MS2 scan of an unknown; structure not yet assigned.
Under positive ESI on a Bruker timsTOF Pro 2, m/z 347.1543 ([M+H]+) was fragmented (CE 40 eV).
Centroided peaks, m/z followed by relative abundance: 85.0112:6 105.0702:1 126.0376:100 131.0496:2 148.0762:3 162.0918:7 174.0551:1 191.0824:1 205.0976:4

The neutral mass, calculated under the [M+H]+ assumption, is 347.1543 - 1.0073 = 346.1470 Da.
Mass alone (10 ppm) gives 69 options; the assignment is C17H22N4O2S, error +2.0 ppm, RDBE 9.
Formulas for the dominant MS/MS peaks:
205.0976 C11H13N2O2+, loss of C6H10N2S
162.0918 C10H12NO+, loss of C7H11N3OS
148.0762 C9H10NO+, loss of C8H13N3OS
126.0376 C6H8NS+, loss of C11H15N3O2
Substructure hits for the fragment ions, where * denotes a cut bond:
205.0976 *C(=O)NCCc1cccc(C(=O)NC)c1
162.0918 *CCc1cccc(C(=O)NC)c1
148.0762 *Cc1cccc(C(=O)NC)c1
126.0376 *C(C)c1csc(C)n1
Structure: CNC(=O)c1cccc(CCNC(=O)NC(C)c2csc(C)n2)c1 (C17H22N4O2S).
